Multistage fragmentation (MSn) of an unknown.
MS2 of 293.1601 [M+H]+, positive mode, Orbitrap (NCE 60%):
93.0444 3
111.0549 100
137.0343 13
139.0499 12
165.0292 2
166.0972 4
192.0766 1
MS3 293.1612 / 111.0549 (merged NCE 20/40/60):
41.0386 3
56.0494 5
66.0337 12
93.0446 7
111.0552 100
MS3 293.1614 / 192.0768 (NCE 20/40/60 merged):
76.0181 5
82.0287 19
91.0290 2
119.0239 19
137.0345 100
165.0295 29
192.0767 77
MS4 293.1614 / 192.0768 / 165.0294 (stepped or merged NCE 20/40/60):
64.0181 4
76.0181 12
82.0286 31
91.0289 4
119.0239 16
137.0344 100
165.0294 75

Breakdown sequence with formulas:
C14H21N4O3+, minus C9H14N2O2 gives C5H7N2O+
C14H21N4O3+, minus C5H11NO gives C9H10N3O2+
1. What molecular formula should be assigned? C14H20N4O3
2. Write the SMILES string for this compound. CN(C)C(=O)c1cc(NC(=O)NC2(C)CCOC2)ccn1
